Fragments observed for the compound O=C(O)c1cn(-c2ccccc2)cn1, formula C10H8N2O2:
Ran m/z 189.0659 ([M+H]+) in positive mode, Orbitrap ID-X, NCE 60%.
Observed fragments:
S [> 30 %]: 89.038, 92.049, 95.049, 104.049, 116.049, 189.066
M [5–30 %]: 65.038, 77.038, 105.044, 134.060, 142.052, 143.060
